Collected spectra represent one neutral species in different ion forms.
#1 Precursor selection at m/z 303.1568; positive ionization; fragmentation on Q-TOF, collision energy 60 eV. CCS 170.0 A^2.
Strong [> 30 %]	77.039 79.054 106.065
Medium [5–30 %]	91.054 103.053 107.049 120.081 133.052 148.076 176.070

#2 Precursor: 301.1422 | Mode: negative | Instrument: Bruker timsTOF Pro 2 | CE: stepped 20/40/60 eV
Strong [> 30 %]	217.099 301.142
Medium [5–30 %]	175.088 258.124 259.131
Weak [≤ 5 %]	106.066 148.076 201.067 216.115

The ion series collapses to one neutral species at 302.1495 from 303.1568 as [M+H]+, 302.1495 from 301.1422 as [M-H]-.
Question: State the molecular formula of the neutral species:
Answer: C14H18N6O2
Question: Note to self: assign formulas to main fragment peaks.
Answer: from the [M+H]+ precursor, 148.076 C9H10NO+; 120.081 C8H10N+; 106.065 C7H8N+; 103.053 C8H7+; 77.039 C6H5+
Question: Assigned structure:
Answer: CC(=O)Nc1cc(C(=O)NC(C)c2nnnn2C)ccc1C
Question: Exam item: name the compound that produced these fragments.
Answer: 3-acetamido-4-methyl-N-[1-(1-methyl-1H-1,2,3,4-tetrazol-5-yl)ethyl]benzamide
